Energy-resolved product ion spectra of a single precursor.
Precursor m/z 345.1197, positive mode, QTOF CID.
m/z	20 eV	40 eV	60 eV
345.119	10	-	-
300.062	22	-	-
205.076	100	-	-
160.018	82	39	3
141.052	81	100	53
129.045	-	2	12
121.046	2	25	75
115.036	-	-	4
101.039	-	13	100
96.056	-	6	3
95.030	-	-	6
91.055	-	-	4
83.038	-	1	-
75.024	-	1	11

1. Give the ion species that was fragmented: [M+H]+
2. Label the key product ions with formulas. 300.062 C12H12F2N3O2S+, 141.052 C8H7F2+
3. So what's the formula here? C14H18F2N4O2S
4. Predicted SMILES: CC(c1ccc(F)cc1F)n1cc(CCS(=O)(=O)N(C)C)nn1
